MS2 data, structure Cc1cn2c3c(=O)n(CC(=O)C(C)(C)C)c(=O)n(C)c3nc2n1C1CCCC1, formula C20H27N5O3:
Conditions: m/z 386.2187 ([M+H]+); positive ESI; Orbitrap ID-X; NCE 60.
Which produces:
strong (>30%): 83.024 149.082 165.054 177.077 220.083 232.083 300.146
medium (5-30%): 155.070 175.061 188.093 189.077 318.156
